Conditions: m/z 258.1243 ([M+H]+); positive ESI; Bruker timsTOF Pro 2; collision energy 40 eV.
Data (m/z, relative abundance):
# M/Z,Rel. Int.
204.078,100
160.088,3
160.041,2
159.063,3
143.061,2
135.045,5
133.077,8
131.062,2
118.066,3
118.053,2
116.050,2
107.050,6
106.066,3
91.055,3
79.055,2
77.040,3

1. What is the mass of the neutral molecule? 257.1164
2. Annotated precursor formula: C14H16N3O2+
3. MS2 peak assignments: 204.078 C10H10N3O2+; 160.088 C9H10N3+; 135.045 C8H7O2+; 107.050 C7H7O+
4. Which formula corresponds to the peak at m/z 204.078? C10H10N3O2+
5. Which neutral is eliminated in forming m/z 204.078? C4H6
6. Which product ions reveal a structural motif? 77.040 = phenyl
7. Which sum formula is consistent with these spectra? C14H15N3O2
8. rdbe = 9
9. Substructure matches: ester; benzene ring
10. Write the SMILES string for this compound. c1(-n2cncn2)ccc(C(=O)OC2CCC2)cc1C
